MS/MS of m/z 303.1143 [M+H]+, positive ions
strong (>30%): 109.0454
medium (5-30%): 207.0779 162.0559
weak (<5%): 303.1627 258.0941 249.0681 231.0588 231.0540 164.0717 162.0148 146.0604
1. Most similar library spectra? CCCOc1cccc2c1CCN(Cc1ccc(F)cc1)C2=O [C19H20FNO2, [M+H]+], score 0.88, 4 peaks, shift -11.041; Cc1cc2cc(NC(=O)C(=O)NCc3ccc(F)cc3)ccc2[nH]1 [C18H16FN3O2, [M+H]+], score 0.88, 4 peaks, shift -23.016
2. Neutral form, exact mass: 302.1067
3. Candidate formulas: C17H19O3P (-0.5 ppm), C16H15FN2O3 (+1.2 ppm), C9H21ClFN4O2P (-1.5 ppm); 51 CHNOPSFCl formulas within 10 ppm
4. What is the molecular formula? C16H15FN2O3
5. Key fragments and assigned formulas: 207.0779 C10H11N2O3+, 109.0454 C7H6F+
6. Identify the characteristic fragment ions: 109.0454 = fluorobenzyl
7. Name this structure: N'-[(4-fluorophenyl)methyl]-N-(4-methoxyphenyl)ethanediamide
8. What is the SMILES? COc1ccc(NC(=O)C(=O)NCc2ccc(F)cc2)cc1
9. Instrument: Bruker timsTOF Pro 2
10. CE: 20 eV
11. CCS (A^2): 165.6
